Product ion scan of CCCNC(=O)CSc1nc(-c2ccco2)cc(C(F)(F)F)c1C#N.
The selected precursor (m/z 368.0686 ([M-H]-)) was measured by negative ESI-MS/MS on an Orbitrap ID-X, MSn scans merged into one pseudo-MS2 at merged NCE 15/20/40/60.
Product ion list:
mass/charge	RA
215.9913	45
301.0442	10
321.0495	100
